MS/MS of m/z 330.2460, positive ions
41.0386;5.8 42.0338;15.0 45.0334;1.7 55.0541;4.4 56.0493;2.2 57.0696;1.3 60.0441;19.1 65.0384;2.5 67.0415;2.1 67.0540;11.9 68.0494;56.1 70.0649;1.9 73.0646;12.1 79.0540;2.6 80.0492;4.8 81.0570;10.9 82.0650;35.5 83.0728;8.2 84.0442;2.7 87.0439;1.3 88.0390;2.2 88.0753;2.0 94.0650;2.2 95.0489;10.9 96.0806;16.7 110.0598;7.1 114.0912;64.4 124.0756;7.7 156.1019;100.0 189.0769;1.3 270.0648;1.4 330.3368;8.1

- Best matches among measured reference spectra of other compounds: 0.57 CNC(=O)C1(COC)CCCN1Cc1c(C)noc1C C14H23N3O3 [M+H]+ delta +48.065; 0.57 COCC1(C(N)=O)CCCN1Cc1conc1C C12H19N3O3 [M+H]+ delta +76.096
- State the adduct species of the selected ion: [M+H]+
- Which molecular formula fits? C17H35NO3Si
- Which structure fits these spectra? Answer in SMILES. CC=CC(CC(=O)N(C)OC)O[Si](C(C)C)(C(C)C)C(C)C
- MS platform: Orbitrap ID-X, MSn scans merged into one pseudo-MS2
- Collision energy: merged NCE 20/40/45/60
